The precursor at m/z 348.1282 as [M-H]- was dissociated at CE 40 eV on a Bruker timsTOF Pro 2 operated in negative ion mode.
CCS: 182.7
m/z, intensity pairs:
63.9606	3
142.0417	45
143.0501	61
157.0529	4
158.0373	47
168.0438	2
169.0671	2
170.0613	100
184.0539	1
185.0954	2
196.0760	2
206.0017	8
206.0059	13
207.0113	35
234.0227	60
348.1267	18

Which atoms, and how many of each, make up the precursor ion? C18H22NO4S-. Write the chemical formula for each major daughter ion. 234.0227 C11H8NO3S-, 143.0501 C10H7O-, 142.0417 C10H6O-. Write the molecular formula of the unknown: C18H23NO4S. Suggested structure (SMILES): c12ccc(OCCC)cc1ccc(S(=O)(=O)NCC1CCCO1)c2.
